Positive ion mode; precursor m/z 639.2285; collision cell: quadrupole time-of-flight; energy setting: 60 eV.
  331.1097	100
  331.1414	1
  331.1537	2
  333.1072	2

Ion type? [2M+Na]+
MolecularFormula: C15H20N2O3S
Total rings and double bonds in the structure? 7
